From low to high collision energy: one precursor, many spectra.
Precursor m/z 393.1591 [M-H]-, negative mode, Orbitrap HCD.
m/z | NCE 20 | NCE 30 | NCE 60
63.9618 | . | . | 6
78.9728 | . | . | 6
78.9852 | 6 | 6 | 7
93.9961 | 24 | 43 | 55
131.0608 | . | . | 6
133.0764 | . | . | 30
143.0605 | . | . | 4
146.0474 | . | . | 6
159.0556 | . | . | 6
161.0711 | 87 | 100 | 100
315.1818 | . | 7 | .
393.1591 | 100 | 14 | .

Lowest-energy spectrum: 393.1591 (C18H25N4O4S-) on top. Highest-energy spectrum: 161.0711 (C9H9N2O-) on top.
{"formula": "C18H26N4O4S", "smiles": "Cc1nn(CCNC(=O)C2CCN(S(C)(=O)=O)CC2)c(C)c1-c1ccco1"}
